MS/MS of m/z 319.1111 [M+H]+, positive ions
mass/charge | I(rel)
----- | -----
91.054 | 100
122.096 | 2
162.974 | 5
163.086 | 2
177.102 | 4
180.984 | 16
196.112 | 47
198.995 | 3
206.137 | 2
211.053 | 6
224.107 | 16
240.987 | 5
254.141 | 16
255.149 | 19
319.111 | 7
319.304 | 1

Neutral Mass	318.1038
Formula	C16H18N2O3S
Precursor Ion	C16H19N2O3S+
Diagnostic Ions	91.054 = benzyl/tropylium
Smiles	CNC(=O)Cc1ccc(NS(=O)(=O)Cc2ccccc2)cc1
Instrument	Orbitrap ID-X
Collision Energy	20% (normalized)
